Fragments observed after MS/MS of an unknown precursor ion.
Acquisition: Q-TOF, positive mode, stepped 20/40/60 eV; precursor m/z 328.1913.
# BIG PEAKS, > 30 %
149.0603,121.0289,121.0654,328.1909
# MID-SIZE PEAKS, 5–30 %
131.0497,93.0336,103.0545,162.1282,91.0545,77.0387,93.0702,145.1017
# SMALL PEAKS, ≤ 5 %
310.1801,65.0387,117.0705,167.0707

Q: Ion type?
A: [M+H]+
Q: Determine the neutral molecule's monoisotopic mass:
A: 327.1834
Q: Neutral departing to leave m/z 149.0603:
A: C11H17NO
Q: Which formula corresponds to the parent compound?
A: C20H25NO3
Q: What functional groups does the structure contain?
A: amide, alcohol, benzene ring
Q: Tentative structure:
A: CCOc1ccccc1C(=O)NCC(C)(CO)Cc1ccccc1
